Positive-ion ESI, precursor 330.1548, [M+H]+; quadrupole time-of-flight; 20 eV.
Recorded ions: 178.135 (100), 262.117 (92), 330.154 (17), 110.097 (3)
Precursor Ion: C14H19F3N5O+
Formula: C14H18F3N5O
Groups: tertiary amine, piperidine, pyrazole, trifluoromethyl
Smiles: FC(F)(F)Cc1noc(CN2CCC(Cn3cccn3)CC2)n1
Name: 4-[(1H-pyrazol-1-yl)methyl]-1-{[3-(2,2,2-trifluoroethyl)-1,2,4-oxadiazol-5-yl]methyl}piperidine
